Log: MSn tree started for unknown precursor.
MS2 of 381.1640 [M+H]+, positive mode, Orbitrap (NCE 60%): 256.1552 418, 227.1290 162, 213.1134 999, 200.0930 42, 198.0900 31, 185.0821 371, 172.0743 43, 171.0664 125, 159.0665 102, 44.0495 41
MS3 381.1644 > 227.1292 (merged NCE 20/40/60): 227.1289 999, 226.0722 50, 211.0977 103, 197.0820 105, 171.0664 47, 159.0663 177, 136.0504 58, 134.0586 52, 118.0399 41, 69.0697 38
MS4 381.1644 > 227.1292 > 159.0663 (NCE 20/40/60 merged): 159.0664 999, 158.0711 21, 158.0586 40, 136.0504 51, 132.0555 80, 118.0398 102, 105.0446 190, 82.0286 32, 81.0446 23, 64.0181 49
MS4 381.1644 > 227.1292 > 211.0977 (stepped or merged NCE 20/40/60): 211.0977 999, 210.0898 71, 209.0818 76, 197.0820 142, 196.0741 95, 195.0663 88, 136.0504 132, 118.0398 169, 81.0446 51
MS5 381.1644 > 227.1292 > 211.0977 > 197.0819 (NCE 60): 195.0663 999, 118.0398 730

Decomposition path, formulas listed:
C17H20F3N6O+ -(C4H5F3N2O)-> C13H15N4+ -(C5H8)-> C8H7N4+
C17H20F3N6O+ -(C4H5F3N2O)-> C13H15N4+ -(CH4)-> C12H11N4+ -(CH2)-> C11H9N4+
Which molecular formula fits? C17H19F3N6O
Which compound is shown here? Upadacitinib
Connectivity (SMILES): CCC1CN(C(=O)NCC(F)(F)F)CC1c1cnc2cnc3[nH]ccc3n12
